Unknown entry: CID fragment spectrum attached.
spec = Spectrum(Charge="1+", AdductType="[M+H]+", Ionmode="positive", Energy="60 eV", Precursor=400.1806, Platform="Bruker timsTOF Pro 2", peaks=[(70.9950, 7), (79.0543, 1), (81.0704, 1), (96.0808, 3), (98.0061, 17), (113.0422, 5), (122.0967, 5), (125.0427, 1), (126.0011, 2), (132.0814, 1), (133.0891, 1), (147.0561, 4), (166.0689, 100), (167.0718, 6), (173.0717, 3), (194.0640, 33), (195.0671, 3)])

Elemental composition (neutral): C20H25N5O2S. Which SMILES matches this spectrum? Cc1nc(C2CCCC2)sc1C(=O)N1CCN(c2ncccc2C(N)=O)CC1. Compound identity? 2-[4-(2-cyclopentyl-4-methyl-1,3-thiazole-5-carbonyl)piperazin-1-yl]pyridine-3-carboxamide.
